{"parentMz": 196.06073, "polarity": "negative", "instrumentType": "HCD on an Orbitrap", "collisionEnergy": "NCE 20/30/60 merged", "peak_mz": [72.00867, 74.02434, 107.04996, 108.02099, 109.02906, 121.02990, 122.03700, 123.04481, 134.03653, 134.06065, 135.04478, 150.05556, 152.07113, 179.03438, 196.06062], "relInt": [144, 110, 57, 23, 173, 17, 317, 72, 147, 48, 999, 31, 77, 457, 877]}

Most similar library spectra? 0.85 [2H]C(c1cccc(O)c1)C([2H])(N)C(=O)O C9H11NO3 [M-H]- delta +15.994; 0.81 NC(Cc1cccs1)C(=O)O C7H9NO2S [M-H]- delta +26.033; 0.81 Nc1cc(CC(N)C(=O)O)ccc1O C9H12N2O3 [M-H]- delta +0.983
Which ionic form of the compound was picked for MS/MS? [M-H]-
What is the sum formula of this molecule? C9H11NO4
Diagnostic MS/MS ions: 74.02434 = glycinate
Which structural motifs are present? carboxylic acid; phenol; primary amine; benzene ring
Candidate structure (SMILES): NC(Cc1ccc(O)c(O)c1)C(=O)O
What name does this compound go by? Dl-dopa
